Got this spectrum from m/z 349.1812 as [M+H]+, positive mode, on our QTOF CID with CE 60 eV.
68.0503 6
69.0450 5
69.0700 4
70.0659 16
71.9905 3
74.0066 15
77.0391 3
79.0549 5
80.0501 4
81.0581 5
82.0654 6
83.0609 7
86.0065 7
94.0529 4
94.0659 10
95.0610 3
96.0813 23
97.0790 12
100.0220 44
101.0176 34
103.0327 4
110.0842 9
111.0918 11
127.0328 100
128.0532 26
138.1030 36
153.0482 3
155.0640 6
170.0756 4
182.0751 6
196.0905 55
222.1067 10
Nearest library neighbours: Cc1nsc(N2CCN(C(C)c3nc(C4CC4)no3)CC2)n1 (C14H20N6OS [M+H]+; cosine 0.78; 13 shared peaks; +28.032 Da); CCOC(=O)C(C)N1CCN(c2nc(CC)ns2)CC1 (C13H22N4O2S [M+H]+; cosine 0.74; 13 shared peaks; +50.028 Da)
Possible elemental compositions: C16H24N6OS (+2.0 ppm), C21H21FN4 (-3.2 ppm), C20H28O3S (-5.7 ppm), C18H25ClN4O (+6.4 ppm); 47 CHNOPSFCl formulas within 10 ppm
Candidate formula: C16H24N6OS
What's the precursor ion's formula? C16H25N6OS+
Assign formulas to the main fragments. 196.0905 C9H14N3S+; 138.1030 C7H12N3+; 127.0328 C5H7N2S+
Report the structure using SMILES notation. Cc1noc(C(C)N2CCN(c3nc(C4CCCC4)ns3)CC2)n1
Identify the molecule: 1-(3-cyclopentyl-1,2,4-thiadiazol-5-yl)-4-[1-(3-methyl-1,2,4-oxadiazol-5-yl)ethyl]piperazine
